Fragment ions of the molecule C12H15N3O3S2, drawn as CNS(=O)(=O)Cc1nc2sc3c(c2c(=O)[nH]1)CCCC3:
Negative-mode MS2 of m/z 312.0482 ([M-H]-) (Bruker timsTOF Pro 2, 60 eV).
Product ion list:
191.0285 100 C9H7N2OS-
150.0020 17
151.0096 13
219.0596 12 C11H11N2OS-
178.0332 3
90.0347 3
217.0441 3 C11H9N2OS-
106.9962 2
